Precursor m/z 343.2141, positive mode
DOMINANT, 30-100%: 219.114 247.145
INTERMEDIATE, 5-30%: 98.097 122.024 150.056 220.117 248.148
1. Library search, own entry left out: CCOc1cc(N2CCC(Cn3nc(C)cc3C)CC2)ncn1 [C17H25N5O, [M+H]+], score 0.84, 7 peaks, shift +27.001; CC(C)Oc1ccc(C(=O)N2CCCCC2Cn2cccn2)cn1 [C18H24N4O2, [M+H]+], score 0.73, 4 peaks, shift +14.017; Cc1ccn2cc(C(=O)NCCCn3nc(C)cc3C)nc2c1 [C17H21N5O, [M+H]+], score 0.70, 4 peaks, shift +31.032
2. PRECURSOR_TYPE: [M+H]+
3. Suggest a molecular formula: C19H26N4O2
4. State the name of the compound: 5-{2-[(3,5-dimethyl-1H-pyrazol-1-yl)methyl]piperidine-1-carbonyl}-2-ethoxypyridine
5. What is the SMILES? CCOc1ccc(C(=O)N2CCCCC2Cn2nc(C)cc2C)cn1
6. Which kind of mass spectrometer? Bruker timsTOF Pro 2
7. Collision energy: 40 eV
8. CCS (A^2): 188.4
